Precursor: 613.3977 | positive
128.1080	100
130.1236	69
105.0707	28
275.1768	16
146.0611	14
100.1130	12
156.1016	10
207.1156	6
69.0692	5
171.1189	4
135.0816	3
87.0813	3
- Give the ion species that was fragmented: [2M+H]+
- Which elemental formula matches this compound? C17H26N2O3
- Major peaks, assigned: 130.1236 C7H16NO+; 128.1080 C7H14NO+; 105.0707 C8H9+
- Putative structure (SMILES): c1(COC)cccc(CNC(=O)N2CCOC(C)(CC)C2)c1
- Which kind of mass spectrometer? Bruker timsTOF Pro 2
- CE: 60 eV
- Collision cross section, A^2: 244.1
